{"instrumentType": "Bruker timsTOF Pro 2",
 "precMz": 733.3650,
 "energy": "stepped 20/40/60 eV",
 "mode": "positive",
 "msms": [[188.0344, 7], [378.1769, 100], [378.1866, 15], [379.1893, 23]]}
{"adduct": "[2M+Na]+", "formula": "C20H25N3O3", "precursor_ion": "C40H50N6NaO6+", "smiles": "Cc1occc1C(=O)NCC(=O)NCC1(N(C)C)Cc2ccccc2C1"}
